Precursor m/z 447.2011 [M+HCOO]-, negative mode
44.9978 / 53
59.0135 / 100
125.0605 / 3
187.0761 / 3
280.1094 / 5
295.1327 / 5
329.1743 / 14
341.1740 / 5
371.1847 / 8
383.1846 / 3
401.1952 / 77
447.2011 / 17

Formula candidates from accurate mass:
C20H22N10 (0.0 ppm), C17H23FN10O (-2.8 ppm), C23H30O6 (-3.3 ppm), C14H32F2N6OS2 (-4.5 ppm); 44 CHNOPSFCl formulas within 5 ppm
Deduce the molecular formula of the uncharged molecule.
C23H30O6
Instrument:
Orbitrap ID-X, MSn scans merged into one pseudo-MS2
Energy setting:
NCE 15/20/40/60 merged
